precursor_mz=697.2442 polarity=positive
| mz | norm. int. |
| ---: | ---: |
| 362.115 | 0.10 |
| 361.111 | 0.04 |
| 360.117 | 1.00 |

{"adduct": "[2M+Na]+", "neutral_mass": "337.1260", "formula": "C16H20FN3O2S", "groups": "amide, thioether, benzene ring, aryl fluoride", "smiles": "Cc1noc(CSCC(=O)NC(c2ccc(F)cc2)C(C)C)n1", "name": "N-[1-(4-fluorophenyl)-2-methylpropyl]-2-{[(3-methyl-1,2,4-oxadiazol-5-yl)methyl]sulfanyl}acetamide", "instrument": "Bruker timsTOF Pro 2", "collision_energy": "20 eV", "ccs": "249.6"}
